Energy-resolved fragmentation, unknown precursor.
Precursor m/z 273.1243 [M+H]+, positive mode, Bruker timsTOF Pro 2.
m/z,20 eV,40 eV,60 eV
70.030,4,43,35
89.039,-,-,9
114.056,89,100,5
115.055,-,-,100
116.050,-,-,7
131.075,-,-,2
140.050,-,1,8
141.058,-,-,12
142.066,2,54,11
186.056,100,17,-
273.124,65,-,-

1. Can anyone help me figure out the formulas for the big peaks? 186.056 C11H8NO2+; 142.066 C10H8N+; 141.058 C10H7N+; 114.056 C5H8NO2+; 70.030 C3H4NO+
2. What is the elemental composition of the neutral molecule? C15H16N2O3
3. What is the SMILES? Cc1ccc2cccc(OC(=O)N3CCOCC3)c2n1
